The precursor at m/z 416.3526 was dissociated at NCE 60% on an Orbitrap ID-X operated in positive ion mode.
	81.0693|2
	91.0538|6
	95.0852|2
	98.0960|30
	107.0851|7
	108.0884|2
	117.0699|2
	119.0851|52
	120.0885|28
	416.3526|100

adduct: [M+H]+
neutral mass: 415.3450
formula: C27H45NO2
precursor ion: C27H46NO2+
fragments: 119.0851 C9H11+, 107.0851 C8H11+, 98.0960 C6H12N+, 91.0538 C7H7+
groups: alcohol, tertiary amine, piperidine
name: Hupehenine
smiles: CC1CCC2C(C)C3CCC4C(CC5C4CC(O)C4CC(O)CCC45C)C3CN2C1
main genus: Fritillaria
